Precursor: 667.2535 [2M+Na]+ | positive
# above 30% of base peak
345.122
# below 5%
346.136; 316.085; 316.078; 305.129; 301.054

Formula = C19H18N2O3
Instrument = Bruker timsTOF Pro 2
Collision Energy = 60 eV
Ccs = 256.1
